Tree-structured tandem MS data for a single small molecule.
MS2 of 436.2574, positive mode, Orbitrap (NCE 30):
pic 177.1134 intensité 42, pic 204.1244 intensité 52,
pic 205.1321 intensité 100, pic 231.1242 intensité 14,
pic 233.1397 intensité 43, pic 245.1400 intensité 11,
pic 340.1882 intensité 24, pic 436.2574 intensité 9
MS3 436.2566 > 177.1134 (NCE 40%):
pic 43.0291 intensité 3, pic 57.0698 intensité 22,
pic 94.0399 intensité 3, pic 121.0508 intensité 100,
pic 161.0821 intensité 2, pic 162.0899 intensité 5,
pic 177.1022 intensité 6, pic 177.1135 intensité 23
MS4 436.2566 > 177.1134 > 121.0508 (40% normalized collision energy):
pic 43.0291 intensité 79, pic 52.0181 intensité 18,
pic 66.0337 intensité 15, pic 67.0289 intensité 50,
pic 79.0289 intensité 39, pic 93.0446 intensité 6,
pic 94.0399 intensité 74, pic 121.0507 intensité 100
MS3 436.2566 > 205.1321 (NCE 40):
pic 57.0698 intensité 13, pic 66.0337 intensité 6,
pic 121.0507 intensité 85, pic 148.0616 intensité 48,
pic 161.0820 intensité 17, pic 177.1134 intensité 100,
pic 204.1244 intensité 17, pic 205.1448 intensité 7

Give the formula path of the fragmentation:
C22H30N9O+ -(C13H17N5O)-> C9H13N4+ -(C4H8)-> C5H5N4+
C22H30N9O+ -(C12H15N4O)-> C10H15N5+
Adduct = [M+H]+
Formula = C22H29N9O
Smiles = n12nc(N3CC(N(C)C(=O)c4ccc(N5CCCC5)nn4)C3)ccc1nnc2C(C)(C)C
